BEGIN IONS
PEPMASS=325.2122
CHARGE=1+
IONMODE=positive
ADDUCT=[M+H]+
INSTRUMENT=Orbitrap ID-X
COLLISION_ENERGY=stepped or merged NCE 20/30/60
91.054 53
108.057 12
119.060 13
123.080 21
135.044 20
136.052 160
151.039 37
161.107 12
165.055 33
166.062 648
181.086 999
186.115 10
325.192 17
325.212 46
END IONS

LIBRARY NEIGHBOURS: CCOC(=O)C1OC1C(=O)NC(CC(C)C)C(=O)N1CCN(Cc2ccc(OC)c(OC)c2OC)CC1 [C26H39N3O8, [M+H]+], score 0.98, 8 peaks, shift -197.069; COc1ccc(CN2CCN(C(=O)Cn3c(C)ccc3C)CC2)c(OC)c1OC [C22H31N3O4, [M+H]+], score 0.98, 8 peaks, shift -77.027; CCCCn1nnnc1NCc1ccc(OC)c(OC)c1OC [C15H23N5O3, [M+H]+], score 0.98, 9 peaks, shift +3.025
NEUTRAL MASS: 324.2049
CANDIDATE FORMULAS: C17H28N2O4 (0.0 ppm), C17H34ClFS (-1.4 ppm), C12H29ClN6O2 (+2.7 ppm), C18H24N6 (-4.1 ppm); 11 CHNOPSFCl formulas within 5 ppm
FORMULA: C17H28N2O4
FRAGMENTS: 181.086 C10H13O3+; 166.062 C9H10O3+; 151.039 C8H7O3+; 136.052 C8H8O2+; 91.054 C7H7+
DIAGNOSTIC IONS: 91.054 = benzyl/tropylium
SMILES: COc1ccc(CNCCCN2CCOCC2)c(OC)c1OC
NAME: N-[3-(4-morpholinyl)propyl]-N-(2,3,4-trimethoxybenzyl)amine
